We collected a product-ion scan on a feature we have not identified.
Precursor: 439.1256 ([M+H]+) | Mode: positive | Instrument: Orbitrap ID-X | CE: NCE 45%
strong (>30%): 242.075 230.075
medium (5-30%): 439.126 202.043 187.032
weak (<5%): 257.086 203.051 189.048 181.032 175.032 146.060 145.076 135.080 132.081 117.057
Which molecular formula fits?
C22H22N4O2S2
Which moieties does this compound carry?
sulfonamide, benzene ring, imidazole
Top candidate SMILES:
CCc1nn2c(CNS(=O)(=O)c3ccc4c(c3)CCC4)c(-c3ccccc3)nc2s1
Structure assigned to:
N-({2-ETHYL-6-PHENYLIMIDAZO[2,1-B][1,3,4]THIADIAZOL-5-YL}METHYL)-2,3-DIHYDRO-1H-INDENE-5-SULFONAMIDE
